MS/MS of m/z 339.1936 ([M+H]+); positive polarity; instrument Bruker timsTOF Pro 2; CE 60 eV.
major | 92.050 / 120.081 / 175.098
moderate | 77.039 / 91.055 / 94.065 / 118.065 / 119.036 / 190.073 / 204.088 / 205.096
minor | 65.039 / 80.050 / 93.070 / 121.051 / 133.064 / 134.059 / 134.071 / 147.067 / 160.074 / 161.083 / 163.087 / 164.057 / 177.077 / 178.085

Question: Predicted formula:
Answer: C18H22N6O
Question: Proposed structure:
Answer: CC(Cc1cccnc1)NC(=O)c1cc(C(C)(C)C)n2ncnc2n1
